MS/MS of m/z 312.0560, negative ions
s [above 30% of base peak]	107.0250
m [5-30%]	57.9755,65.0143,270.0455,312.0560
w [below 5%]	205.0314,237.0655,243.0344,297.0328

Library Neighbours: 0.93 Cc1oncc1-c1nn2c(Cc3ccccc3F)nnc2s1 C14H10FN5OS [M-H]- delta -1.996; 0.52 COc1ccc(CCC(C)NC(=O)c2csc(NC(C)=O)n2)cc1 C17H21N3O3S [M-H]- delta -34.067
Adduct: [M-H]-
Candidate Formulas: C14H11N5O2S (-0.2 ppm), C12H13FN3O4P (+1.6 ppm), C8H16ClF4N3OS (-1.9 ppm), C9H11F4N5OS (+3.9 ppm); 33 CHNOPSFCl formulas within 5 ppm
Formula: C14H11N5O2S
Fragments: 297.0328 C13H7N5O2S-, 270.0455 C12H8N5OS-
Groups: methoxy, benzene ring
Smiles: COc1ccc(-c2nnc3sc(-c4cnoc4C)nn23)cc1
Name: methyl 4-[6-(5-methyl-4-isoxazolyl)[1,2,4]triazolo[3,4-b][1,3,4]thiadiazol-3-yl]phenyl ether
Instrument: Orbitrap ID-X
Collision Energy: NCE 30
